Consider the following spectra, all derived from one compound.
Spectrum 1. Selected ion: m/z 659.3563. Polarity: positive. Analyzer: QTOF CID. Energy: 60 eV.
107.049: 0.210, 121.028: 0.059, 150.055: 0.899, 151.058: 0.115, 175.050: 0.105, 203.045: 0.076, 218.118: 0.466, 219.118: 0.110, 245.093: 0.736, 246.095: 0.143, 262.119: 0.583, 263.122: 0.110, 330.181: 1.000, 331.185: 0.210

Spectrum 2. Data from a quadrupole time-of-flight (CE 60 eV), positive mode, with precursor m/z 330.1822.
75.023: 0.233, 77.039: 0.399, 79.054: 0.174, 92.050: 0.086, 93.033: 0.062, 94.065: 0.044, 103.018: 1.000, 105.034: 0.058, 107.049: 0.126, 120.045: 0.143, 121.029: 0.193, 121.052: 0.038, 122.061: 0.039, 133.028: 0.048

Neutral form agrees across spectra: 329.1745 from 659.3563 as [2M+H]+; 329.1749 from 330.1822 as [M+H]+.
Which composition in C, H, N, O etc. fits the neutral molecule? C18H23N3O3
What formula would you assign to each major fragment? from the [2M+H]+ precursor, 330.181 C18H24N3O3+, 262.119 C13H16N3O3+, 245.093 C13H13N2O3+, 218.118 C13H16NO2+, 150.055 C8H8NO2+
Q: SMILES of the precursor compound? n1c(C(C)C)noc1COc1ccc(C(=O)NC2CCCC2)cc1
